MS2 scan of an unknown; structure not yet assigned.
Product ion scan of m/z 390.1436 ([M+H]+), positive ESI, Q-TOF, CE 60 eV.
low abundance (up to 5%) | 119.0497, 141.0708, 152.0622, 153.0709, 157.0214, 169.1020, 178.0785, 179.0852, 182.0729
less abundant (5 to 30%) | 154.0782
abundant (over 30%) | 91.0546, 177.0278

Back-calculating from [M+H]+, 390.1436 - 1.0073 yields a neutral mass of 389.1363 Da.
Filtering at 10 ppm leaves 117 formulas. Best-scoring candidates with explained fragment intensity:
C16H20N7O3P -0.5 ppm, 100%
C15H16FN9O3 +0.8 ppm, 100%
C13H18F3N9S +1.4 ppm, 100%
C20H18F3N3O2 +3.1 ppm, 100%
Tied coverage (C20H18F3N3O2 / C16H20N7O3P). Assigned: C20H18F3N3O2 | +3.1 ppm | RDBE 12
Proposed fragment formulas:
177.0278 C6H4F3N2O+, loss of C14H15NO
91.0546 C7H7+, loss of C13H12F3N3O2; benzyl/tropylium
Fragment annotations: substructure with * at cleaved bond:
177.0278 *C(=O)c1cnn(CC(F)(F)F)c1
91.0546 *Cc1ccccc1
We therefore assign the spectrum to O=C(NCc1ccccc1OCc1ccccc1)c1cnn(CC(F)(F)F)c1, a compound of formula C20H18F3N3O2.
